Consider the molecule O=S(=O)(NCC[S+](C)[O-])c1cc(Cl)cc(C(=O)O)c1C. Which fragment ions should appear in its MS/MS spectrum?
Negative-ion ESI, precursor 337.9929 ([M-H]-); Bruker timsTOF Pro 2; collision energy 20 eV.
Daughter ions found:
        Mass    INTENSITY        label
     91.9812            3     CH2NO2S-
    139.0320            2
    169.9954           16   C3H8NO3S2-
    188.9788           20   C7H6ClO2S-
    203.9896           11  C7H7ClNO2S-
    216.9965            3
    230.0053           59  C9H9ClNO2S-
    278.9802           54 C9H10ClNO3S2-
    294.0029          100 C10H13ClNO3S2-
    337.9935           14 C11H13ClNO5S2-
